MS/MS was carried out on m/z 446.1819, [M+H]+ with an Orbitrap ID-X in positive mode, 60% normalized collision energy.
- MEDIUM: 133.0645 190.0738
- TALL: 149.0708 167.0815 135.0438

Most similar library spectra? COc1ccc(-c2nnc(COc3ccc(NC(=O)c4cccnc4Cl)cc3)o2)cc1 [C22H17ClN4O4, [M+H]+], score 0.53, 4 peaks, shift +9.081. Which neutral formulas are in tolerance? C24H31NO3S2 (+0.2 ppm), C24H23N5O4 (-0.9 ppm), C14H32N5O7PS (-3.1 ppm); 87 CHNOPSFCl formulas within 5 ppm. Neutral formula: C24H23N5O4. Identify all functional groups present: amide, methoxy, benzene ring, pyrazole. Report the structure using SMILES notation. COc1ccc(-c2nnc(COc3ccc(NC(=O)c4n[nH]c5c4CCCC5)cc3)o2)cc1.
